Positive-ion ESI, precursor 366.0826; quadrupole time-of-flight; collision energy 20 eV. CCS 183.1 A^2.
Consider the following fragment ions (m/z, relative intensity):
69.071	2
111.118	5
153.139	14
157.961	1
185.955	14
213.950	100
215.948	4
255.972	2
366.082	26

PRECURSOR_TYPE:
[M+H]+
Deduce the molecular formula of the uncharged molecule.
C16H20BrN3O2
Structure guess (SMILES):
CC1CC(C)CC(c2noc(Cn3cc(Br)ccc3=O)n2)C1
